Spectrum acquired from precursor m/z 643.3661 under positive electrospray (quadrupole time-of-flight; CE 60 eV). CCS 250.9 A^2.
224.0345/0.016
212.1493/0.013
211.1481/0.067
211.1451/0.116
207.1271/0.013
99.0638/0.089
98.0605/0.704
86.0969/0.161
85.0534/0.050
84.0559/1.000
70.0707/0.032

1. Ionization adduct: [2M+H]+
2. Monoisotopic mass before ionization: 321.1801
3. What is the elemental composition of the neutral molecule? C15H23N5O3
4. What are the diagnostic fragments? 86.0969 = leucine/isoleucine immonium
5. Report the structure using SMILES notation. C(CC(C)C)(NC(=O)C1CCC(=O)N1C)C(=O)Nc1cc[nH]n1
